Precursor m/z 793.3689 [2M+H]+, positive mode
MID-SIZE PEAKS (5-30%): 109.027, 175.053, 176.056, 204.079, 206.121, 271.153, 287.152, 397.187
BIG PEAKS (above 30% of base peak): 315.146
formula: C21H24N4O4
fragments: 397.187 C21H25N4O4+; 315.146 C16H19N4O3+; 287.152 C15H19N4O2+
rdbe: 12
groups: amide; pyrrolidine; furan; pyrazole
smiles: Cc1ccc(C(=O)N2CCC(C)(CNC(=O)c3cc(-c4ccc(C)o4)n[nH]3)C2)o1
instrument: Bruker timsTOF Pro 2
collision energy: 60 eV
ccs: 276.3
